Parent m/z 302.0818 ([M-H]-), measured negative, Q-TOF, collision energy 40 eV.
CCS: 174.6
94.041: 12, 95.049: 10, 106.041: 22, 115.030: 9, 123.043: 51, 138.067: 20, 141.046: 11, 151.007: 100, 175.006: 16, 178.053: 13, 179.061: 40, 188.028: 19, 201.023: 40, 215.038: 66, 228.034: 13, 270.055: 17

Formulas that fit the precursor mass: C14H14ClN5O (+1.3 ppm), C13H18ClNO5 (+5.7 ppm), C10H18N5O2PS (-9.3 ppm); 53 CHNOPSFCl formulas within 10 ppm
Provide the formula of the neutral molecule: C14H14ClN5O
Annotate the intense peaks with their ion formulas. 215.038 C12H8ClN2-, 201.023 C11H6ClN2-, 179.061 C12H7N2-, 151.007 C7H4ClN2-, 106.041 C5H4N3-
What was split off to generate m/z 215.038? C2H5N3O
Proposed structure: COC1CN(c2cc(Cl)ccc2C#N)CC1c1c[nH]nn1
